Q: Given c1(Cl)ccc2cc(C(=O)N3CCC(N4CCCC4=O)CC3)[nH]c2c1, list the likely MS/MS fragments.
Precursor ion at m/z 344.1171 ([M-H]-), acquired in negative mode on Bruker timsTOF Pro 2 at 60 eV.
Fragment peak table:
strong (>30%): 150.0113 [C8H5ClN-] 149.0040 [C8H4ClN-] 84.0456 [C4H6NO-]
medium (5-30%): 259.0654 [C14H12ClN2O-] 205.0179 [C10H6ClN2O-] 114.0354 [C8H4N-]
Ion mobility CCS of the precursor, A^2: 194.8
